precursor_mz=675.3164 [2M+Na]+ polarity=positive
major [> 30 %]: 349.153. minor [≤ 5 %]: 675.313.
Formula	C19H22N2O3
Instrument	Bruker timsTOF Pro 2
Collision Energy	stepped 20/40/60 eV
Ccs	248.9
